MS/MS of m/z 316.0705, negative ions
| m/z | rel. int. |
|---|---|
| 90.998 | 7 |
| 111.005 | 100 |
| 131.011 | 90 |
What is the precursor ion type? [M-H]-
Formula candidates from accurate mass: C11H16N3O6P (+0.3 ppm), C10H18ClF2N3O2S (+0.5 ppm), C16H10F3N3O (+0.6 ppm), C11H16FN5OS2 (-0.8 ppm), C18H11N3O3 (-7.1 ppm); 62 CHNOPSFCl formulas within 10 ppm
Chemical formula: C16H10F3N3O
Exercise: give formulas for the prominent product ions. 131.011 C6H2F3-, 111.005 C6HF2-, 90.998 C6F-
Can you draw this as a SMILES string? O=C(Nc1ccnn1-c1ccccc1)c1c(F)cc(F)cc1F
MS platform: Bruker timsTOF Pro 2
Which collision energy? 40 eV
CCS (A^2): 166.8
